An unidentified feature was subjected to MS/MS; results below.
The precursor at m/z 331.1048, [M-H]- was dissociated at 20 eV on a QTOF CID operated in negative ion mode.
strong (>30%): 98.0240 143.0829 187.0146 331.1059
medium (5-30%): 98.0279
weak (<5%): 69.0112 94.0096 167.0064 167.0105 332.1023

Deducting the [M-H]- adduct from the precursor gives 331.1048 + 1.0073 = 332.1121 Da.
Mass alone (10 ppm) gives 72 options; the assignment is C13H18F2N4O2S, error +0.7 ppm, RDBE 6.
Candidate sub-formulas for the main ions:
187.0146 C7H5F2N2S-, loss of C6H12N2O2
143.0829 C6H11N2O2-, loss of C7H6F2N2S
98.0240 C4H4NO2-, loss of C9H13F2N3S
Bond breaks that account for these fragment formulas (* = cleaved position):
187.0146 *c1cc2c(C(F)F)nn(C)c2s1
143.0829 *C(=O)NC(CO)CN(C)C
98.0240 *CC(CO)NC(*)=O
Solution: 3-(difluoromethyl)-N-[1-(dimethylamino)-3-hydroxypropan-2-yl]-1-methyl-1H-thieno[2,3-c]pyrazole-5-carboxamide (C13H18F2N4O2S), SMILES CN(C)CC(CO)NC(=O)c1cc2c(C(F)F)nn(C)c2s1.
